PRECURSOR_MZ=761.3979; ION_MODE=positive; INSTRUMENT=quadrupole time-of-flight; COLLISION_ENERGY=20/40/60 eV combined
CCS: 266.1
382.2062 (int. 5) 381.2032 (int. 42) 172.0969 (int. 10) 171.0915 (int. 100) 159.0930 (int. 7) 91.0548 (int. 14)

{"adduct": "[2M+H]+", "formula": "C20H24N6O2", "rdbe": "12", "smiles": "Cc1noc(C2CCCN(C(=O)NCc3cnn(Cc4ccccc4)c3)C2)n1", "name": "N-[(1-benzyl-1H-pyrazol-4-yl)methyl]-3-(3-methyl-1,2,4-oxadiazol-5-yl)piperidine-1-carboxamide"}
